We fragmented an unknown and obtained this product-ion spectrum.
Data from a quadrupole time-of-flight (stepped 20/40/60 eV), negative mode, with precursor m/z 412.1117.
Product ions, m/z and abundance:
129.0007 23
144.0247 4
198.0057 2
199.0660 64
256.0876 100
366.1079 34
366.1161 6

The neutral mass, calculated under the [M+HCOO]- assumption, is 412.1117 - 44.9982 = 367.1135 Da.
Elemental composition C15H21N5O2S2 (-0.5 ppm, RDBE 8), picked from 107 formulas within 10 ppm.
Working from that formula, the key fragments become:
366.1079 C15H20N5O2S2-, loss of formic acid from the adduct (CH2O2)
256.0876 C9H14N5O2S-, loss of C7H8O2S
199.0660 C7H11N4OS-, loss of C9H11NO3S
Assigned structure Cn1c(SCC(=O)NCCc2cccs2)nnc1N1CCOCC1; molecular formula C15H21N5O2S2.
Alternative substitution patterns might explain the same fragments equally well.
